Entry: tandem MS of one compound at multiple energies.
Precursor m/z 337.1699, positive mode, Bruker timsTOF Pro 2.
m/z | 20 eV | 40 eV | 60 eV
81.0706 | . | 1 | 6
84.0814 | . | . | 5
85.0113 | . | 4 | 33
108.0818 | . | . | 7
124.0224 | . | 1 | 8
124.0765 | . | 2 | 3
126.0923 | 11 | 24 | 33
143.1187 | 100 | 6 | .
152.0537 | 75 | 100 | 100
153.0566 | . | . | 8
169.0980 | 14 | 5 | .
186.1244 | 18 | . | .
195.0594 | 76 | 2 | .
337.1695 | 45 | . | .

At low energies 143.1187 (C7H15N2O+) dominates the spectrum; 152.0537 (C8H10NS+) does so at high energies.
adduct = [M+H]+
fragments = 195.0594 C9H11N2OS+, 186.1244 C8H16N3O2+, 169.0980 C8H13N2O2+, 152.0537 C8H10NS+, 143.1187 C7H15N2O+, 126.0923 C7H12NO+
formula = C16H24N4O2S
smiles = CC(NC(=O)N1CCCC(CC(N)=O)C1)c1csc(C2CC2)n1
